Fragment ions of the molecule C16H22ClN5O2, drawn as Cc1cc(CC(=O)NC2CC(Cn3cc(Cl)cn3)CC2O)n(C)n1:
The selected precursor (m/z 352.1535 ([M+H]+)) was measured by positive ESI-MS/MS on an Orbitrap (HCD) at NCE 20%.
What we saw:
strong (>30%): 352.1530 [C16H23ClN5O2+] 334.1429 [C16H21ClN5O+] 137.0706 [C7H9N2O+] 181.0524 [C9H10ClN2+]
medium (5-30%): 79.0539 [C6H7+] 154.0970 [C7H12N3O+] 96.0804 [C6H10N+] 103.0054 [C3H4ClN2+] 216.0899 [C9H15ClN3O+] 324.1380
weak (<5%): 232.1441 [C13H18N3O+]
